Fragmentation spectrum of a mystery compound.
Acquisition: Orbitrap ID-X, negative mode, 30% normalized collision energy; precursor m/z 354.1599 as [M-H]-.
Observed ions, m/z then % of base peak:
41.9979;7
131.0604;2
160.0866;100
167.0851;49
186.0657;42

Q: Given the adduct [M-H]-, what is the neutral mass? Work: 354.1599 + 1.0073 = 355.1672 Da.
Got 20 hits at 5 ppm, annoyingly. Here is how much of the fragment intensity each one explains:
C15H25N5O3S -1.8 ppm, 100%
C13H19F2N9O -2.5 ppm, 100%
C16H26N3O4P +3.1 ppm, 100%
C23H21N3O -3.6 ppm, 100%
Rather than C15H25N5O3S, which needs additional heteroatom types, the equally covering C23H21N3O is selected (-3.6 ppm, RDBE 15).
Breaking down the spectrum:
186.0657 C10H8N3O-, loss of C13H12
167.0851 C13H11-, loss of C10H9N3O
160.0866 C9H10N3-, loss of C14H10O
41.9979 CNO-, loss of C22H20N2; cyanate
Fragment-to-structure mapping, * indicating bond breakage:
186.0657 *C(=O)NCCc1nc2ccccc2[nH]1
167.0851 *C(c1ccccc1)c1ccccc1
160.0866 *NCCc1nc2ccccc2[nH]1
Match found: C23H21N3O / O=C(NCCc1nc2ccccc2[nH]1)C(c1ccccc1)c1ccccc1
Isomers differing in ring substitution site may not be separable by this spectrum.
